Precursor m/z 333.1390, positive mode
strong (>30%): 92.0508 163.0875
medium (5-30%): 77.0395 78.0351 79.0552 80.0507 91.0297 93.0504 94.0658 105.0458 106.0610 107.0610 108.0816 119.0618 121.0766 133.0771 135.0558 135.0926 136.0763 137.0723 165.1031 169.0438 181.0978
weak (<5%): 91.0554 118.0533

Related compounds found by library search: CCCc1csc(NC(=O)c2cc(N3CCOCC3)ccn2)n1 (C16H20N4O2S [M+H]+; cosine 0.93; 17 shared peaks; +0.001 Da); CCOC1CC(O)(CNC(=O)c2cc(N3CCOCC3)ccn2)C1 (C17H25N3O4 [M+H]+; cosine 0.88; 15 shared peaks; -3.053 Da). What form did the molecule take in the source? [M+H]+. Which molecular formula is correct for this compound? C16H20N4O2S. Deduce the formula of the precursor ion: C16H21N4O2S+. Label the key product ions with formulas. 163.0875 C9H11N2O+; 137.0723 C7H9N2O+; 135.0926 C8H11N2+; 133.0771 C8H9N2+; 119.0618 C7H7N2+; 107.0610 C6H7N2+; 91.0297 C5H3N2+; 80.0507 C5H6N+. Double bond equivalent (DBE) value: 9. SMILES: CCc1nc(NC(=O)c2cc(N3CCOCC3)ccn2)sc1C. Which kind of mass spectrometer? Bruker timsTOF Pro 2. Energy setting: 60 eV. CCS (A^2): 183.3.
